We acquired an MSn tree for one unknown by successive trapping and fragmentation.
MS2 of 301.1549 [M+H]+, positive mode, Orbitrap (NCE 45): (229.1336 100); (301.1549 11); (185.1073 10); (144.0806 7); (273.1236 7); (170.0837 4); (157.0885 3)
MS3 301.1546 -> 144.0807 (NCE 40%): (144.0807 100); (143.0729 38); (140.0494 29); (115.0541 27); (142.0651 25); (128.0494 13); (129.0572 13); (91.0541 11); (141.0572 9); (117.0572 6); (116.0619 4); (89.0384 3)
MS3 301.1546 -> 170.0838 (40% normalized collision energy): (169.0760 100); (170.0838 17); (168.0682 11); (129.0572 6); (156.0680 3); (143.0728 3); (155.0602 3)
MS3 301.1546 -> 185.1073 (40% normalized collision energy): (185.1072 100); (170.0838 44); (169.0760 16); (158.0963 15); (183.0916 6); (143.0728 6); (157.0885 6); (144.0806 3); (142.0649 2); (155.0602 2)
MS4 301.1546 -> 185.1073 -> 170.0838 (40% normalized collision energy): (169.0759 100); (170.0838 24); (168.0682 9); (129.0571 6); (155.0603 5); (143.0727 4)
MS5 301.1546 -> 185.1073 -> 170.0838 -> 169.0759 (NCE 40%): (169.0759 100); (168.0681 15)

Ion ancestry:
C17H21N2O3+ -(C7H11NO3)-> C10H10N+
C17H21N2O3+ -(C6H11O3)-> C11H10N2+
C17H21N2O3+ -(C5H8O3)-> C12H13N2+ -(CH3)-> C11H10N2+ -(H)-> C11H9N2+
Proposed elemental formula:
C17H20N2O3
Structure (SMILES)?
CCOC(=O)c1cnc2ccc(C)cc2c1N1CCOCC1
